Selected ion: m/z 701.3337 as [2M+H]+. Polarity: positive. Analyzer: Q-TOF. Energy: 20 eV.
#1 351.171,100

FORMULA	C21H22N2O3
